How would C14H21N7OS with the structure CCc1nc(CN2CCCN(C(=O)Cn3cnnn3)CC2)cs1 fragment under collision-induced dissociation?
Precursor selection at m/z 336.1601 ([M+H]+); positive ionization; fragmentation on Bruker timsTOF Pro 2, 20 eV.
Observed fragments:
126.0376:100[C6H8NS+] 140.0821:11 166.0981:12 169.0797:8[C8H13N2S+] 182.1166:7 224.1220:37[C11H18N3S+] 226.1372:7[C11H20N3S+] 248.1215:6[C13H18N3S+] 291.1285:6 308.1544:95 310.1532:9 336.1603:29[C14H22N7OS+]
Ion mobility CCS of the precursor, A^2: 169.5
